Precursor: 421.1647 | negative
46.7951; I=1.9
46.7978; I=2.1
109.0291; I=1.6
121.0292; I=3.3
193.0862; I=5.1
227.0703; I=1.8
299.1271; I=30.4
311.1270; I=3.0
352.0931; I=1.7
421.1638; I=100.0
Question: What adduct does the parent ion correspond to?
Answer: [M-H]-
Question: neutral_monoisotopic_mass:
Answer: 422.1729
Question: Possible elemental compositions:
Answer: C23H28F2O3S (-1.8 ppm), C25H26O6 (-2.3 ppm), C17H27FN2O9 (+4.5 ppm), C19H32Cl2N2O4 (-4.6 ppm); 87 CHNOPSFCl formulas within 5 ppm
Question: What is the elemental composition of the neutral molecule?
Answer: C25H26O6
Question: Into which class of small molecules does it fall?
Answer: Flavonoids / Flavones
Question: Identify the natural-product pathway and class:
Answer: Shikimates and Phenylpropanoids; Flavonoids; Flavones
Question: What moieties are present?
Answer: phenol; benzene ring; prenyl
Question: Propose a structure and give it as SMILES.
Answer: CC(C)=CCc1c(-c2ccc(O)cc2O)oc2c(CC=C(C)C)c(O)cc(O)c2c1=O
Question: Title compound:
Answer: Mulberrin
Question: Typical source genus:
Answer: Morus
Question: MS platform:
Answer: Orbitrap ID-X
Question: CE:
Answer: NCE 20
